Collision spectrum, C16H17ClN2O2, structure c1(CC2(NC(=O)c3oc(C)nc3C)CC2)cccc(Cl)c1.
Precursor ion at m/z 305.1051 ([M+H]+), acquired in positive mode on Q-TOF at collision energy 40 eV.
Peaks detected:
Short (0-5%): m/z 180.058,165.067,165.047,163.031,141.067,128.063,121.053,82.029,70.066,68.050
Medium (5-30%): m/z 305.106,182.073,138.079,130.078,125.016,124.040,123.056,96.045,84.045
Tall (30-100%): m/z 98.060
Ion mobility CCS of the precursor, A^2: 168.2
